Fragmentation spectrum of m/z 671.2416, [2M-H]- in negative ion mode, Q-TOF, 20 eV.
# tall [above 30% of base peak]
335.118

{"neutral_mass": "336.1256", "formula": "C15H20N4O3S"}
